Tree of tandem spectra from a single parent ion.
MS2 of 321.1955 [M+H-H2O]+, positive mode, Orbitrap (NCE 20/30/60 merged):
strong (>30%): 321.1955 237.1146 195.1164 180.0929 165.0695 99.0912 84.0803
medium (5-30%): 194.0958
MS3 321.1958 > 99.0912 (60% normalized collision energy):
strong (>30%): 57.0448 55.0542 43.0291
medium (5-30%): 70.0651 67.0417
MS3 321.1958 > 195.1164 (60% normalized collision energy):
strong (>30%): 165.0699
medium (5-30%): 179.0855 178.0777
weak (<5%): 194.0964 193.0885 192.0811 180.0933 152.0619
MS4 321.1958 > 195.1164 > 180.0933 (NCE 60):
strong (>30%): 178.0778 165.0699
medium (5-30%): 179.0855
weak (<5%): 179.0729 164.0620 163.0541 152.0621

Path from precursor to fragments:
C21H25N2O+ -(C16H14O)-> C5H11N2+
C21H25N2O+ -(C6H10N2O)-> C15H15+ -(CH3)-> C14H12+
FORMULA: C21H26N2O2
CLASS: Diphenylmethanes
SMILES: Cc1cccc(C(O)(C(=O)NN2CCCCC2)c2cccc(C)c2)c1
